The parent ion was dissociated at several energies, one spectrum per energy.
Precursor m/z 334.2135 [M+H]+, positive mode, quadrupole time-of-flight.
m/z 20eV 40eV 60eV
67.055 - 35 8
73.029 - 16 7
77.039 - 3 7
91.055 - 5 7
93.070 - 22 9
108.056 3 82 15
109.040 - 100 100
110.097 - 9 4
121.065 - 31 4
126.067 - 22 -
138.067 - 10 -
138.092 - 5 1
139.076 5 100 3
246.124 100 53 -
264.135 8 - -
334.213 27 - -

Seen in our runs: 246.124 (C13H16N3O2+) tops the low-energy scan, 109.040 (C5H5N2O+) tops the high-energy scan.
{"formula": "C18H27N3O3", "smiles": "CCC(CC)n1nc(C)cc1C(=O)NC1CC2CCC1(C(=O)O)C2"}
